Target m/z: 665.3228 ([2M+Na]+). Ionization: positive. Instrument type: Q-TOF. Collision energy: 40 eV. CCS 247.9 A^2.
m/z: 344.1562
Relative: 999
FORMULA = C14H22F3N3O2
PRECURSOR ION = C28H44F6N6NaO4+
RDBE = 4
